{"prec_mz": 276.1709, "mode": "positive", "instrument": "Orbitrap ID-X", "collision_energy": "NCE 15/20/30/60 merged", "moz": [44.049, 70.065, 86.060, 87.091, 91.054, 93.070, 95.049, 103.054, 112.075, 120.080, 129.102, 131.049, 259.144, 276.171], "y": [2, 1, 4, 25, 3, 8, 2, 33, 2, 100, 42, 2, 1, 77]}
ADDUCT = [M+H]+
DIAGNOSTIC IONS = 120.080 = phenylalanine immonium, 91.054 = benzyl/tropylium
FORMULA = C15H21N3O2
GROUPS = amide, primary amine, benzene ring, piperazine
SMILES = CC(=O)N1CCN(C(=O)C(N)Cc2ccccc2)CC1
